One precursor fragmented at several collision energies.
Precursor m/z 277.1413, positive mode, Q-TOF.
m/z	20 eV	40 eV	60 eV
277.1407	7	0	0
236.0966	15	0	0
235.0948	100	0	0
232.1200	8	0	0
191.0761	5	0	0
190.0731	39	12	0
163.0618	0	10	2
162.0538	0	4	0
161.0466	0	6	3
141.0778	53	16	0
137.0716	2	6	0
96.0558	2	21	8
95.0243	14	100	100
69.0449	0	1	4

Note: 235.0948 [C9H11N6O2+] is the top peak at low CE, replaced by 95.0243 [C4H3N2O+] once the energy is high.
{"adduct": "[M+H]+", "fragments": "235.0948 C9H11N6O2+; 190.0731 C8H8N5O+; 141.0778 C5H9N4O+; 96.0558 C4H6N3+; 95.0243 C4H3N2O+", "formula": "C12H16N6O2", "smiles": "C(N)(=O)Cn1cc(NC(=O)c2ccnn2C(C)C)cn1"}
